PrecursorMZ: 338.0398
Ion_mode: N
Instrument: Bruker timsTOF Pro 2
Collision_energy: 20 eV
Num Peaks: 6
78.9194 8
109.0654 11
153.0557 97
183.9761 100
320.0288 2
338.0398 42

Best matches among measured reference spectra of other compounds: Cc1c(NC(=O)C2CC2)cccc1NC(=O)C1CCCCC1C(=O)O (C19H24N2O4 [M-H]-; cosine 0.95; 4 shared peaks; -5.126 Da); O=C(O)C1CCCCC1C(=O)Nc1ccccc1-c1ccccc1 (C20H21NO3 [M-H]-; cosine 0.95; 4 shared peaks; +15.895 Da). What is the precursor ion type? [M-H]-. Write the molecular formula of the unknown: C15H18BrNO3. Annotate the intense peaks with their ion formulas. 183.9761 C7H7BrN-, 153.0557 C8H9O3-, 109.0654 C7H9O-. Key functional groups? carboxylic acid; amide; benzene ring; aryl bromide. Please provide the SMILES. Cc1ccc(NC(=O)CC2(C(=O)O)CCCC2)c(Br)c1.
